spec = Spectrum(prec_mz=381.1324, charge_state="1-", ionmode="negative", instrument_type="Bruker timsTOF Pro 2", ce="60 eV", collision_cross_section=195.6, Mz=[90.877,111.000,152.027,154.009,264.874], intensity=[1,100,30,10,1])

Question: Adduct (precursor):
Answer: [M+HCOO]-
Question: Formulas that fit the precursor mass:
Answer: C14H25O7P (+1.2 ppm), C16H21ClN4O2 (-3.3 ppm), C19H22F2OS (-5.2 ppm); 67 CHNOPSFCl formulas within 10 ppm
Question: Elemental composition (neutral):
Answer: C16H21ClN4O2
Question: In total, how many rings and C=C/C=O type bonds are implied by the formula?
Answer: 8
Question: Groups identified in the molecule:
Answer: methoxy; urea; benzene ring; pyrazole; aryl chloride
Question: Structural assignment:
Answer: COCC(NC(=O)NCCc1ccnn1C)c1ccc(Cl)cc1
Question: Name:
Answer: 1-[1-(4-chlorophenyl)-2-methoxyethyl]-3-[2-(1-methyl-1H-pyrazol-5-yl)ethyl]urea
